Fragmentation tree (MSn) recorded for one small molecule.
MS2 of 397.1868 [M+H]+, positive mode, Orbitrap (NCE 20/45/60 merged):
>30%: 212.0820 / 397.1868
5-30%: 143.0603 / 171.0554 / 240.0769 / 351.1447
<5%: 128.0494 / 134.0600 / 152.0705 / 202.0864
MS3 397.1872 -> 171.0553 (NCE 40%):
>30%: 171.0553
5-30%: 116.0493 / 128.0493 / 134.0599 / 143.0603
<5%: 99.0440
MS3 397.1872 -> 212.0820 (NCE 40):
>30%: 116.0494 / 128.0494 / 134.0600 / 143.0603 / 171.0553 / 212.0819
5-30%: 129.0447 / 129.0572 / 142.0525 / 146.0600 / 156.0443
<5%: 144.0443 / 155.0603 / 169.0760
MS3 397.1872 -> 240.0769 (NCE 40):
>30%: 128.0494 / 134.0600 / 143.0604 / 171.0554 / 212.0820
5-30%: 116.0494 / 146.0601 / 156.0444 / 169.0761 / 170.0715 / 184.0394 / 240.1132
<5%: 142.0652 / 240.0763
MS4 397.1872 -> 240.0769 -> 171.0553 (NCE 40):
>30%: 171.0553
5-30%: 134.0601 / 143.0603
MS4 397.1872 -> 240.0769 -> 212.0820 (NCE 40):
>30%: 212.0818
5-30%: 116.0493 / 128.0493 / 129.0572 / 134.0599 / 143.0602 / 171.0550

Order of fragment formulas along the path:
C21H25N4O4+ -(C11H18N2O3)-> C10H7N2O+
C21H25N4O4+ -(C9H15NO3)-> C12H10N3O+
C21H25N4O4+ -(C8H15NO2)-> C13H10N3O2+ -(C3H3NO)-> C10H7N2O+
C21H25N4O4+ -(C8H15NO2)-> C13H10N3O2+ -(CO)-> C12H10N3O+
Formula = C21H24N4O4
Name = ETHYL 1-{2-[6-(5-METHYL-1,3,4-OXADIAZOL-2-YL)-1H-INDOL-1-YL]ACETYL}PIPERIDINE-3-CARBOXYLATE
Smiles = CCOC(=O)C1CCCN(C(=O)Cn2ccc3ccc(-c4nnc(C)o4)cc32)C1
